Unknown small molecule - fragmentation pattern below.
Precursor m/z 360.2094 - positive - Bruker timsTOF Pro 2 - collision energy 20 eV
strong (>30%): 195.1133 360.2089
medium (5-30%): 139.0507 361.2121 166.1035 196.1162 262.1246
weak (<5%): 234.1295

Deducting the [M+H]+ adduct from the precursor gives 360.2094 - 1.0073 = 359.2021 Da.
Elemental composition C20H26FN3O2 (+3.4 ppm, RDBE 9), picked from 42 formulas within 10 ppm.
Identify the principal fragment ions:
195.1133 C10H15N2O2+, loss of C10H12FN
166.1035 C10H13FN+, loss of C10H14N2O2
139.0507 C6H7N2O2+, loss of C14H20FN
Everything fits C(=O)(CCCc1nc(C(C)(C)C)no1)N1CCCc2c(F)ccc(C)c21, a C20H26FN3O2 molecule.
